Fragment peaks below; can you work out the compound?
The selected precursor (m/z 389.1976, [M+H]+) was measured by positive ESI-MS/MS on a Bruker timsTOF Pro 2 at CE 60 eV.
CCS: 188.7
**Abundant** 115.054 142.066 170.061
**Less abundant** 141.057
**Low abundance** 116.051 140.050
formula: C23H24N4O2
smiles: Cc1ccc(NC(=O)C2CCN(C(=O)c3cccc4ccc(C)nc34)CC2)nc1
